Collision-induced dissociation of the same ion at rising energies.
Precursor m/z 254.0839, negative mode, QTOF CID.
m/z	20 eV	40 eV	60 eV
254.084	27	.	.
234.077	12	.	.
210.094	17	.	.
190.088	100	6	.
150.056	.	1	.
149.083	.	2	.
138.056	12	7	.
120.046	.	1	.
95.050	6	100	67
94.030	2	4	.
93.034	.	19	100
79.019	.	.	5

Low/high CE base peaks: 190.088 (C11H12NO2-) / 93.034 (C6H5O-).
Question: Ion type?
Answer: [M-H]-
Question: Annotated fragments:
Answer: 234.077 C12H12NO4-; 210.094 C11H13FNO2-; 190.088 C11H12NO2-; 138.056 C7H8NO2-; 95.050 C6H7O-; 93.034 C6H5O-
Question: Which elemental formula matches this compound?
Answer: C12H14FNO4
Question: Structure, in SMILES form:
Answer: Cc1cc(C)oc1C(=O)N1CCC(F)(C(=O)O)C1
